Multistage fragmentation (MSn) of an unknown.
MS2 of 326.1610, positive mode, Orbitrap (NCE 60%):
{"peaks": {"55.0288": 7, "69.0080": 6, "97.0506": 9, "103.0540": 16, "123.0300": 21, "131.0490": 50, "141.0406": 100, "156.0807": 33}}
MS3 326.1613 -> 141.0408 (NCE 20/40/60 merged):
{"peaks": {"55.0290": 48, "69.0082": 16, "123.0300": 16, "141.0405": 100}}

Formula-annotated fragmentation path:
C17H20N5O2+ -(C13H15N)-> C4H5N4O2+
Q: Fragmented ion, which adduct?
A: [M+H]+
Q: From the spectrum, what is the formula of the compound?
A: C17H19N5O2
Q: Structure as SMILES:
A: COCc1nc(NC(=O)CC(c2ccccc2)n2cccc2)n[nH]1
